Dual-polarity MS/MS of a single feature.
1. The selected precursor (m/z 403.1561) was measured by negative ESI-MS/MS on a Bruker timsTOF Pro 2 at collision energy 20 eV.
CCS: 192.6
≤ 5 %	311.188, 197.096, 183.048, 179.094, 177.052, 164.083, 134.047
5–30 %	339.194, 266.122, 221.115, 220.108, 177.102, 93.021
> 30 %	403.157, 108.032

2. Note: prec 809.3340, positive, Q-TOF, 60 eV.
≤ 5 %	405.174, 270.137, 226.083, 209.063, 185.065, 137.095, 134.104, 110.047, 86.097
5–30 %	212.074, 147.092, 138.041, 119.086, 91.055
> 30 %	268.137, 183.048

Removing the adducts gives 404.1634 from 403.1561 as [M-H]-; 404.1634 from 809.3340 as [2M+H]+.
formula	C18H24N6O3S
fragments	from the [2M+H]+ precursor, 268.137 C14H22NO2S+; 138.041 C4H4N5O+; 119.086 C9H11+; 91.055 C7H7+; 86.097 C5H12N+
smiles	CC(C)CC(NS(=O)(=O)c1ccc(C(C)C)cc1)c1nc(-c2nnc[nH]2)no1
